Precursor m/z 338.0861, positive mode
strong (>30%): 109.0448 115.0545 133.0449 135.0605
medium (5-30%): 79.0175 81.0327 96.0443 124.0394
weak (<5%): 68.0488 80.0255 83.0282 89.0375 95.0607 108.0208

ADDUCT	[M+H]+
FORMULA	C16H16FNO4S
DIAGNOSTIC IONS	109.0448 = fluorobenzyl
SMILES	CS(=O)(=O)Cc1ccc(C(=O)NC2CCc3c(F)cccc32)o1
INSTRUMENT	Bruker timsTOF Pro 2
COLLISION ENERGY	60 eV
CCS	178.2
